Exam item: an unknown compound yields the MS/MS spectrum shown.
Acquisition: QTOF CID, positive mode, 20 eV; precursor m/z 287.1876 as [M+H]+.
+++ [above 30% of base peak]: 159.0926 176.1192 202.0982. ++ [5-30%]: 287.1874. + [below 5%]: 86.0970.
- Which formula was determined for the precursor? C16H23N4O+
- State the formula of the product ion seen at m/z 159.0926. C10H11N2+
- What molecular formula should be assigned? C16H22N4O
- What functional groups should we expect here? urea; benzene ring; pyrazole
- Tentative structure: Cn1nc(CCNC(=O)NC2CCCC2)c2ccccc21
